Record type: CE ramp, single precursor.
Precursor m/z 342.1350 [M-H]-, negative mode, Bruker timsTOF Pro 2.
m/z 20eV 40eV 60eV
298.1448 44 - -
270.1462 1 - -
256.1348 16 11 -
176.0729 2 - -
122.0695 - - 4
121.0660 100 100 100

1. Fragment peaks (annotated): 298.1448 C18H20NO3-; 256.1348 C16H18NO2-; 121.0660 C8H9O-
2. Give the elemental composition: C19H21NO5
3. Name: 5-[4-(2,5-dimethylphenoxy)piperidine-1-carbonyl]furan-2-carboxylic acid
4. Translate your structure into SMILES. Cc1ccc(C)c(OC2CCN(C(=O)c3ccc(C(=O)O)o3)CC2)c1
